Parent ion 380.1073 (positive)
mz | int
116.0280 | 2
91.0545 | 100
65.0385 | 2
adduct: [M+H]+
formula: C20H17N3O3S
fragments: 91.0545 C7H7+
groups: phenol; thioether; benzene ring
smiles: c1c(O)ccc2c(CSc3nnc(C)n3Cc3ccccc3)cc(=O)oc12
instrument: Bruker timsTOF Pro 2
collision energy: 40 eV
ccs: 185.1
